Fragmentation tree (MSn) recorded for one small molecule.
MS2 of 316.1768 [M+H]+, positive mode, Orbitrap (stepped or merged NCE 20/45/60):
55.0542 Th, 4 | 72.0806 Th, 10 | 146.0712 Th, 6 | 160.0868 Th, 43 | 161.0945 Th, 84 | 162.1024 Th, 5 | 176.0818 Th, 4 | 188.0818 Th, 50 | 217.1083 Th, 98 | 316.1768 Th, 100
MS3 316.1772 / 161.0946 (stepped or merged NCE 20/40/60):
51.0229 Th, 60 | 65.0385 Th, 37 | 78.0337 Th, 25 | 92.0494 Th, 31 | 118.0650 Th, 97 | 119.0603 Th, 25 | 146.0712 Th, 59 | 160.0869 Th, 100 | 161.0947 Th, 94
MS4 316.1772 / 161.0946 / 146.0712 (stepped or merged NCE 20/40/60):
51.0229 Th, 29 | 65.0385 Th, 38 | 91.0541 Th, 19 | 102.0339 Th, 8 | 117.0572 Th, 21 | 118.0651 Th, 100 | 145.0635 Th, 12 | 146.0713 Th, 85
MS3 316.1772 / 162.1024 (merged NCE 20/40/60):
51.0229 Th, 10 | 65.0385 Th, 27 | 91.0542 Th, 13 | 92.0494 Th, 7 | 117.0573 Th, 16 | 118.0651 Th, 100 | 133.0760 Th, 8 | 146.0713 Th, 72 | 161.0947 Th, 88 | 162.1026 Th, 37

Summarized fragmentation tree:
C16H22N5O2+, minus C7H11N2O2 gives C9H11N3+, minus CH3 gives C8H8N3+
C16H22N5O2+, minus C7H10N2O2 gives C9H12N3+
Q: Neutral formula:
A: C16H21N5O2
Q: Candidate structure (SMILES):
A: C1C(=O)NCC(C)(C)N1C(=O)c1cc(C)nc2c1c(C)nn2C
